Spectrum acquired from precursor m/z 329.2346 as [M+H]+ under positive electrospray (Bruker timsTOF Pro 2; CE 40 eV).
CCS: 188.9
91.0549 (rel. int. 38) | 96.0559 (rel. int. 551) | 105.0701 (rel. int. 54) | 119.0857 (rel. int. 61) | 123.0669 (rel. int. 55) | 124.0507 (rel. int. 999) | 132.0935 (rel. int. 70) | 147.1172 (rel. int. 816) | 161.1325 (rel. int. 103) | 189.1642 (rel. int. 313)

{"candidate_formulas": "C11H30ClFN8 (+2.2 ppm), C9H29FN10S (-2.5 ppm), C19H28N4O (+3.1 ppm), C9H26F2N10O (+4.3 ppm), C18H32O5 (+7.2 ppm); 13 CHNOPSFCl formulas within 10 ppm", "formula": "C19H28N4O", "smiles": "CC(C)(C)c1ccc(C(C)(C)CNC(=O)CCc2nnc[nH]2)cc1"}
